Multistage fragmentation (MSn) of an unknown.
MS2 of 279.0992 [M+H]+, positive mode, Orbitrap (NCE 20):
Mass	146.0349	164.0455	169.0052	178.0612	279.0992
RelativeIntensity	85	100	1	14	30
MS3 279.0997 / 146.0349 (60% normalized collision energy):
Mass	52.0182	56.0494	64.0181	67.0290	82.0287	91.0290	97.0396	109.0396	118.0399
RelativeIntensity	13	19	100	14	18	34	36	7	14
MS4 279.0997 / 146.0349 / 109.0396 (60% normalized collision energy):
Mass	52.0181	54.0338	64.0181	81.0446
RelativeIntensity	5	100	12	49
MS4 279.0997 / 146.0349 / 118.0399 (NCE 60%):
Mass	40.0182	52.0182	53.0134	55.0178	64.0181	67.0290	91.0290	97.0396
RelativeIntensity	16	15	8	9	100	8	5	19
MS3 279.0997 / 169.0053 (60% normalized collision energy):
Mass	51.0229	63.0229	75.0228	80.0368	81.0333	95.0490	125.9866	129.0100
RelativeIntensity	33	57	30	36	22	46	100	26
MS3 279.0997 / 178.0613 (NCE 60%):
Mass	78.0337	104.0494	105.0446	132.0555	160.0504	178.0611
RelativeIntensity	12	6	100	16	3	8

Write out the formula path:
C14H11N6O+, minus C7H7N3 gives C7H4N3O+, minus CO gives C6H4N3+
Formula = C14H10N6O
Smiles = O=C(Nc1ccc2cn[nH]c2c1)c1cnn2cccnc12
